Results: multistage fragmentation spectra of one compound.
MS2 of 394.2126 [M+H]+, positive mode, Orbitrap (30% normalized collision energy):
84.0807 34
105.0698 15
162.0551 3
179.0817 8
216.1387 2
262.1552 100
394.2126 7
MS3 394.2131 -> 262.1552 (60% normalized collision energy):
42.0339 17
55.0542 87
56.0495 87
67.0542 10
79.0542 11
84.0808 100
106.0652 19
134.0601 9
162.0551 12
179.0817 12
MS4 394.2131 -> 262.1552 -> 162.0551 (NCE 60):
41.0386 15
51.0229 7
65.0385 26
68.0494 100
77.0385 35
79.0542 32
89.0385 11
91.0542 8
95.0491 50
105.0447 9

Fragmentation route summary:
C23H28N3O3+ -(C9H8O)-> C14H20N3O2+ -(C5H12N2)-> C9H8NO2+
- Provide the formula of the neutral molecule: C23H27N3O3
- SMILES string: O=C(NC1CCN(C(=O)CCc2ccccc2)CC1)c1cc(C2CC2)[nH]c(=O)c1
